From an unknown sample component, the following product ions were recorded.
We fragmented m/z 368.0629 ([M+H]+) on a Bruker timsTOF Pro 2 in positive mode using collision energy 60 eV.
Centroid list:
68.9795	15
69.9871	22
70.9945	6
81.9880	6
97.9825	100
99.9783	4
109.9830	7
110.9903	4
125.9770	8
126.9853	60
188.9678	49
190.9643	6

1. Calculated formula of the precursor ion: C16H18NO5S2+
2. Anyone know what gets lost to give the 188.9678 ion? C10H13NO2
3. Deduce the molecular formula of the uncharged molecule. C16H17NO5S2
4. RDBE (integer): 9
5. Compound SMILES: CC(CNC(=O)c1ccc(S(C)(=O)=O)s1)(C(=O)O)c1ccccc1
